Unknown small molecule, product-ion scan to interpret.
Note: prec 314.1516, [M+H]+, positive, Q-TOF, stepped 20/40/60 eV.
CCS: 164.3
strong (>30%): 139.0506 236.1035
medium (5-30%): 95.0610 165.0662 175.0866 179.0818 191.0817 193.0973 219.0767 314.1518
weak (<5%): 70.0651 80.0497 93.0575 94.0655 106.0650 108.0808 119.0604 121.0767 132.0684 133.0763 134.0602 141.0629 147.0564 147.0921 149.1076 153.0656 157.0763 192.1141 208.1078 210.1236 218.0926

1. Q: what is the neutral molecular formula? C14H20FN3O4
2. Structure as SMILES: C(CF)COC(=O)N1CCCC(c2cc(C(=O)O)n(C)n2)C1
3. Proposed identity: 3-{1-[(3-fluoropropoxy)carbonyl]piperidin-3-yl}-1-methyl-1H-pyrazole-5-carboxylic acid
